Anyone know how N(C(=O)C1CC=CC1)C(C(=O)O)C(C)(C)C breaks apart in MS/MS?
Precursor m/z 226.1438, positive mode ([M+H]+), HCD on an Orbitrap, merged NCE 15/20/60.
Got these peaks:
mz_array = np.array([41.0385,65.0383,67.0540,69.0696,71.0727,86.0961,95.0489,132.1017,180.1382,208.1332,226.1437])
intensity_array = np.array([2,7,100,15,2,88,9,25,63,13,17])
ion = ["C3H5+","C5H5+","C5H7+","C5H9+","C4H9N+","C5H12N+","C6H7O+","C6H14NO2+","C11H18NO+","C12H18NO2+","C12H20NO3+"]
